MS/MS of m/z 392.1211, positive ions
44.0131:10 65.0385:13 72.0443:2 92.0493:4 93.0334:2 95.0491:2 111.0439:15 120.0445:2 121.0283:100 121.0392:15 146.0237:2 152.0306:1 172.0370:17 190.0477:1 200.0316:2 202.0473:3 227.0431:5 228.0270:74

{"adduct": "[M+H]+", "candidate_formulas": "C19H16F3N3O3 (-1.4 ppm), C22H15F2N3O2 (+1.5 ppm), C14H19F6N3OS (-3.8 ppm), C25H14FN3O (+4.4 ppm); 72 CHNOPSFCl formulas within 5 ppm", "formula": "C19H16F3N3O3", "precursor_ion": "C19H17F3N3O3+", "fragments": "228.0270 C10H5F3NO2+; 227.0431 C10H6F3N2O+; 172.0370 C8H5F3N+; 92.0493 C6H6N+; 44.0131 CH2NO+", "smiles": "CCNC(=O)c1ccc(NC(=O)c2cc3c(C(F)(F)F)cc(C)nc3o2)cc1", "instrument": "Orbitrap ID-X", "collision_energy": "60% (normalized)"}
